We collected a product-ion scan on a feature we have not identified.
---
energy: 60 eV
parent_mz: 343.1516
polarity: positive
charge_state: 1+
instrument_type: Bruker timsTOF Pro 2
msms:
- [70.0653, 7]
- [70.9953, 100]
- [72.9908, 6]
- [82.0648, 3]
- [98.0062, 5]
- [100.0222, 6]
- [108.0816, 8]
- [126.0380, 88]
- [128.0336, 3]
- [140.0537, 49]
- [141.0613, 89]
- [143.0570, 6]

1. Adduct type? [M+H]+
2. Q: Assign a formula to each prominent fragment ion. 141.0613 C7H11NS+, 140.0537 C7H10NS+, 126.0380 C6H8NS+, 108.0816 C7H10N+, 100.0222 C4H6NS+, 98.0062 C4H4NS+, 70.9953 C3H3S+, 70.0653 C4H8N+
3. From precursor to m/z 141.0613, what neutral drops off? C9H16NO2S
4. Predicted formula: C16H26N2O2S2
5. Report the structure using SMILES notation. CC1CCC(NC(=O)CS(=O)Cc2csc(C(C)C)n2)CC1
